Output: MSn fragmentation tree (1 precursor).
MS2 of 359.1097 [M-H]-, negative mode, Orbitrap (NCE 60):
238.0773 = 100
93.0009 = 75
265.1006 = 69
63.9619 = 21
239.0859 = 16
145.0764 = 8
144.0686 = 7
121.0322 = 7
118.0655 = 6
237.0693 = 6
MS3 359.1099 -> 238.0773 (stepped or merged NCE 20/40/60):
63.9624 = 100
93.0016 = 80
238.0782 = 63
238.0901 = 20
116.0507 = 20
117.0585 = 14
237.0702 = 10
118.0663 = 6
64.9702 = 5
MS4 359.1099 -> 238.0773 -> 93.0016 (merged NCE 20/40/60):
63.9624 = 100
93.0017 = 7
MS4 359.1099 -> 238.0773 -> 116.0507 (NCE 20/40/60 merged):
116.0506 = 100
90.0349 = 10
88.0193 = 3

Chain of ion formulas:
C15H23N2O4S2- -(C4H9O2S)-> C11H14N2O2S- -(C9H9N2)-> C2H5O2S-
C15H23N2O4S2- -(C4H9O2S)-> C11H14N2O2S- -(C3H8NO2S)-> C8H6N-
1. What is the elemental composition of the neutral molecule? C15H24N2O4S2
2. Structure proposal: CCS(=O)(=O)N1CCc2ccc(NS(=O)(=O)CC(C)C)cc2C1
